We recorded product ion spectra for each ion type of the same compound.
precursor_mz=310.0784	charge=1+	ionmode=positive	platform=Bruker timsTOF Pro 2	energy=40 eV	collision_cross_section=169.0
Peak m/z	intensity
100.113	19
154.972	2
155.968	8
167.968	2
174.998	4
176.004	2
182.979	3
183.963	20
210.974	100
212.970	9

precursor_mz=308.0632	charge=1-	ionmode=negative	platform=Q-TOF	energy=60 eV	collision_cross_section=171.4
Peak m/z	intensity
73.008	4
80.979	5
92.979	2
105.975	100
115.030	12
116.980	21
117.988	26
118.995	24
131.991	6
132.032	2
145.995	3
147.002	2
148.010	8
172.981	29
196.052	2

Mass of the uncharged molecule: 309.0711 from 310.0784 as [M+H]+, 309.0705 from 308.0632 as [M-H]-.
Suggest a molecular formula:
C14H16ClN3OS
Fragmentation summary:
from the [M+H]+ precursor, 210.974 C8H4ClN2OS+; 100.113 C6H14N+
Propose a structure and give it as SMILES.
CC1CCN(C(=O)c2c[nH]nc2-c2ccc(Cl)s2)CC1
